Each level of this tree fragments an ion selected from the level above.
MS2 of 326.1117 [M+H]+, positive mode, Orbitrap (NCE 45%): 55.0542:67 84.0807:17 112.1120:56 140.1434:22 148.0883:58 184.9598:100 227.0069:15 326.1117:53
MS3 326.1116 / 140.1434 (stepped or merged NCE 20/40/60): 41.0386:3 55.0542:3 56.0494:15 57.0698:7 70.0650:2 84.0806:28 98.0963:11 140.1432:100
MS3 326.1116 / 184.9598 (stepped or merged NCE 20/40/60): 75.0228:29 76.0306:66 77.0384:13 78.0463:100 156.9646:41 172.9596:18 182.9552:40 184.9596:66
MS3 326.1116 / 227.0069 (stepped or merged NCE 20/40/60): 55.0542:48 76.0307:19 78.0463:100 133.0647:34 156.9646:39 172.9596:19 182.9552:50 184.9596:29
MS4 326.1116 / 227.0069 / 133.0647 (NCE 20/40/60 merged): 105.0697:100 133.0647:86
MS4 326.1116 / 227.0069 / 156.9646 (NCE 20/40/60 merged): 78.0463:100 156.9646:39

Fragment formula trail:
C16H25BrNO+, minus C7H7BrO gives C9H18N+
C16H25BrNO+, minus C9H19N gives C7H6BrO+
C16H25BrNO+, minus C6H13N gives C10H12BrO+, minus CH3Br gives C9H9O+
C16H25BrNO+, minus C6H13N gives C10H12BrO+, minus C4H6O gives C6H6Br+
{"formula": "C16H24BrNO", "name": "2-bromophenyl 4-(2-methyl-1-piperidinyl)butyl ether", "smiles": "CC1CCCCN1CCCCOc1ccccc1Br"}
